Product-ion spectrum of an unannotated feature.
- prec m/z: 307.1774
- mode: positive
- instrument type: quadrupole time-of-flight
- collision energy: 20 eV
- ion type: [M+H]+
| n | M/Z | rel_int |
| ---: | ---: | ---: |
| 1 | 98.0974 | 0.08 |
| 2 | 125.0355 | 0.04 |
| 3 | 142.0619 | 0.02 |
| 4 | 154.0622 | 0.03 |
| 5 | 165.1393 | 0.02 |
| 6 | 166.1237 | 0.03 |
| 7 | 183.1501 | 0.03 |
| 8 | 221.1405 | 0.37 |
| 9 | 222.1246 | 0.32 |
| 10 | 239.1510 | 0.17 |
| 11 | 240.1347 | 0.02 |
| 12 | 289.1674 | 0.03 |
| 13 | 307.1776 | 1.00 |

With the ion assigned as [M+H]+, the free molecule has mass 307.1774 - 1.0073 = 306.1701.
Considering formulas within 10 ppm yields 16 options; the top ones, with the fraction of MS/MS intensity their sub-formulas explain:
C15H22N4O3 +3.0 ppm, 100%
C10H23ClN8O +5.8 ppm, 98%
C9H23N8O2P +6.4 ppm, 100%
Fragment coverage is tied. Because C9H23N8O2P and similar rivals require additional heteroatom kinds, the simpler C15H22N4O3 is chosen (+3.0 ppm; RDBE 7).
Top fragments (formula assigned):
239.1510 C11H19N4O2+, loss of C4H4O
222.1246 C11H16N3O2+, loss of C4H7NO
221.1405 C11H17N4O+, loss of C4H6O2
154.0622 C6H8N3O2+, loss of C9H15NO
125.0355 C5H5N2O2+, loss of C10H18N2O
98.0974 C6H12N+, loss of C9H11N3O3
Each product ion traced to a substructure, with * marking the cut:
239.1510 *NC1CCCCN(C(=O)c2cc(OC)[nH]n2)C1
222.1246 *C1CCCCN(C(=O)c2cc(OC)[nH]n2)C1
125.0355 *C(=O)c1cc(OC)[nH]n1
98.0974 *C1CCCCN(*)C1
Our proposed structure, COc1cc(C(=O)N2CCCCC(NC(=O)C3CC3)C2)n[nH]1, matches the formula C15H22N4O3.
